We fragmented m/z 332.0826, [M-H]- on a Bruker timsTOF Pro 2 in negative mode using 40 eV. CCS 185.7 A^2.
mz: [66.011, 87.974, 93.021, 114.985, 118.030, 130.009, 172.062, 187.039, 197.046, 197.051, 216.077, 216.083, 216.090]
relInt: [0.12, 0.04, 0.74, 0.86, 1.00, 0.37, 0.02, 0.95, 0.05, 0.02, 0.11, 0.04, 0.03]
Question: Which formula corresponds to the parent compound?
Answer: C14H15N5O3S
Question: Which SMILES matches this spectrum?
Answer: CCOc1ccc(-c2noc(Cn3cnnc3S(C)=O)n2)cc1
